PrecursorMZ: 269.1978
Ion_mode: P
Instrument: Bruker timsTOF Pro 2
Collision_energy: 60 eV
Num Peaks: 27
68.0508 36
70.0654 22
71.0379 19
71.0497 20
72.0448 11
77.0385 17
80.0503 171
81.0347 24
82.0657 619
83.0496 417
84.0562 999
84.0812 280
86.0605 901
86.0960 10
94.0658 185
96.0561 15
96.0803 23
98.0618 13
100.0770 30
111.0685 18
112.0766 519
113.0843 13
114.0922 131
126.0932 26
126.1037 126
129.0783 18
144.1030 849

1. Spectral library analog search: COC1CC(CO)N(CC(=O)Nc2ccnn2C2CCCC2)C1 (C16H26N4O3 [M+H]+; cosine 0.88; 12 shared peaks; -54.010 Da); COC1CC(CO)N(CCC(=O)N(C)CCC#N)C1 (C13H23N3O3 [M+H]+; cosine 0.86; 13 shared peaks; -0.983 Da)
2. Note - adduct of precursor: [M+H]+
3. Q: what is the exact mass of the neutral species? 268.1899
4. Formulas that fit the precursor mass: C10H25FN4O3 (-2.0 ppm), C13H24N4O2 (+2.2 ppm), C8H25ClN8 (+5.4 ppm)
5. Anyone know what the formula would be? C13H24N4O2
6. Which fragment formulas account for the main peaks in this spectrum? 144.1030 C7H14NO2+; 112.0766 C6H10NO+; 86.0605 C4H8NO+; 84.0562 C3H6N3+; 82.0657 C5H8N+
7. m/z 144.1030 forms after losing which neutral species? C6H11N3
8. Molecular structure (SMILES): CCCn1c(C)nnc1CN1CC(OC)CC1CO
